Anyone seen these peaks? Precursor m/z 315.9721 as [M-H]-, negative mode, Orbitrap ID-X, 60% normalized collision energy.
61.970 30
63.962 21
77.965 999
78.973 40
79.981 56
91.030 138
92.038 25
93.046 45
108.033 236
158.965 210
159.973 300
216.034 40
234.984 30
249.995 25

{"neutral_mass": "316.9793", "formula": "C11H9Cl2N3O2S", "fragments": "234.984 C11H5Cl2N2-; 159.973 C6H4Cl2N-; 158.965 C6H3Cl2N-; 93.046 C5H5N2-; 91.030 C5H3N2-; 79.981 H2NO2S-; 78.973 HNO2S-; 77.965 NO2S-", "smiles": "NS(=O)(=O)c1cccnc1Nc1cccc(Cl)c1Cl"}
